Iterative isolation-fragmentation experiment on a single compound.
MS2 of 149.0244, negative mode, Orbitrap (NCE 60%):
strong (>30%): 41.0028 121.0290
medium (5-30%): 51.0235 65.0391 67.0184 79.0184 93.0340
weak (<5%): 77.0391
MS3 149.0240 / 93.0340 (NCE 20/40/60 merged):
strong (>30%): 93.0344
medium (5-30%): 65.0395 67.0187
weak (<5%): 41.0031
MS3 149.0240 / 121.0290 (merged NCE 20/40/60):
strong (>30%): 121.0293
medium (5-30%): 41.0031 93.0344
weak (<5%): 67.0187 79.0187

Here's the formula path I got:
C8H5O3-, minus C2O2 gives C6H5O-
C8H5O3-, minus CO gives C7H5O2-
Q: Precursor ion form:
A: [M-H]-
Q: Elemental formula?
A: C8H6O3
Q: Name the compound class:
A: Benzofurans
Q: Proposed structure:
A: O=C1COc2cc(O)ccc21
Q: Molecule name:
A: 6-hydroxybenzofuran-3(2H)-one
